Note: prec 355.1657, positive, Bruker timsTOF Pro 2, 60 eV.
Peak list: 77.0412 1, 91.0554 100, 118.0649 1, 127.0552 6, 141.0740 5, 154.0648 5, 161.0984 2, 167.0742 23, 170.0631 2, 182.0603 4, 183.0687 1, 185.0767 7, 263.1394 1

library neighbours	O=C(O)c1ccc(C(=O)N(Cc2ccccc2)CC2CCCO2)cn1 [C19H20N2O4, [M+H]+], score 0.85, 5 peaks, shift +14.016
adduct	[M+H]+
formula	C20H22N2O4
precursor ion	C20H23N2O4+
rdbe	11
groups	carboxylic acid; amide; benzene ring; pyridine
smiles	O=C(O)c1ccnc(C(=O)N(Cc2ccccc2)CC2CCOCC2)c1
